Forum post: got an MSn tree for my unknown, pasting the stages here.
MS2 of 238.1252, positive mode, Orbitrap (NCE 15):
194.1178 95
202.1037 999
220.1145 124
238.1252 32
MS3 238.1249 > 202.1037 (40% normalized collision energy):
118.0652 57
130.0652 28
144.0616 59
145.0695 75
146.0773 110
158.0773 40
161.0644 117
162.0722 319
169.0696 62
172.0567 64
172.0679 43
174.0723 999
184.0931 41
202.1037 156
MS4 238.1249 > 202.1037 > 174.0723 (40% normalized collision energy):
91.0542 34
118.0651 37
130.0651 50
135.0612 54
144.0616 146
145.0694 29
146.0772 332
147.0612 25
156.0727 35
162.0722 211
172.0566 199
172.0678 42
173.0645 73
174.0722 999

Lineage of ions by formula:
C11H17BNO4+ -(H4O2)-> C11H13BNO2+ -(C2H4)-> C9H9BNO2+
ADDUCT: [M+H]+
FORMULA: C11H16BNO4
CLASS: Benzenoids / Phenol ethers
NAME: Epetraborole
SMILES: NCC1OB(O)c2c(OCCCO)cccc21
